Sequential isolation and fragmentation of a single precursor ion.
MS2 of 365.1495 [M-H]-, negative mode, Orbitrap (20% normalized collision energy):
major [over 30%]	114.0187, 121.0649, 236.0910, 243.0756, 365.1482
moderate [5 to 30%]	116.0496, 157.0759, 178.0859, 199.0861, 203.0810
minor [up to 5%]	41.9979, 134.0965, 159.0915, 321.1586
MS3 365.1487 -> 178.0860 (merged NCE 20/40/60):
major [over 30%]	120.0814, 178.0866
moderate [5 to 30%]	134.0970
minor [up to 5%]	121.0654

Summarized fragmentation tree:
C21H21N2O4- -(C11H9NO2)-> C10H12NO2-
Formula	C21H22N2O4
Smiles	Cc1ccc(C)c(OCC(=O)NC(Cc2c[nH]c3ccccc23)C(=O)O)c1
